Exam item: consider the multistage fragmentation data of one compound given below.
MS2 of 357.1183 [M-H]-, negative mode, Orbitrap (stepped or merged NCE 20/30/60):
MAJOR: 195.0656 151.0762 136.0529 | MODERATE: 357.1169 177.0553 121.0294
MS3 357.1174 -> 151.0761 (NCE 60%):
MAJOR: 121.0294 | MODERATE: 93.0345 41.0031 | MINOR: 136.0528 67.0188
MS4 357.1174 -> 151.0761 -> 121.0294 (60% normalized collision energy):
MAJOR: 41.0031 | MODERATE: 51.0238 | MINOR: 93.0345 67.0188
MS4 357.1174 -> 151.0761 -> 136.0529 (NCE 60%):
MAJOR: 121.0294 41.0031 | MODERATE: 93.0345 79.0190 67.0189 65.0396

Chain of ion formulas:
C16H21O9- -(C7H10O7)-> C9H11O2- -(C2H6)-> C7H5O2-
C16H21O9- -(C7H10O7)-> C9H11O2- -(CH3)-> C8H8O2-
FORMULA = C16H22O9
CLASS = Organooxygen compounds / Carbohydrates and carbohydrate conjugates
SMILES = c1(OC)ccc(CCC(=O)O)c(OC2OC(CO)C(O)C(O)C2O)c1
